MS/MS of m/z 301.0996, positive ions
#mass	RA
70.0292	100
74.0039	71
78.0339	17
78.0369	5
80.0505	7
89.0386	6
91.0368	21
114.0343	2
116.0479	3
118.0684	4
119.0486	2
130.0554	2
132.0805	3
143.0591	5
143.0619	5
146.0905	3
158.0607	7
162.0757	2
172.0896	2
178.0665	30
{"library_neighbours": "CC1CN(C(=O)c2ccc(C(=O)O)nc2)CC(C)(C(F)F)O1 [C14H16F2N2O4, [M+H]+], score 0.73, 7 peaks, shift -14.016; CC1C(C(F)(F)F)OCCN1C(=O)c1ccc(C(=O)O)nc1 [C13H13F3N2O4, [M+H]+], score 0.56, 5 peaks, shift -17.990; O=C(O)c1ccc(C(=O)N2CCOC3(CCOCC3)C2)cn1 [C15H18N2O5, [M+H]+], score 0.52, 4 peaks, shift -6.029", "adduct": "[M+H]+", "neutral_mass": "300.0922", "formula": "C13H14F2N2O4", "name": "5-[2-(difluoromethyl)-2-methylmorpholine-4-carbonyl]pyridine-2-carboxylic acid", "smiles": "CC1(C(F)F)CN(C(=O)c2ccc(C(=O)O)nc2)CCO1", "instrument": "Bruker timsTOF Pro 2", "collision_energy": "60 eV", "ccs": "164.0"}
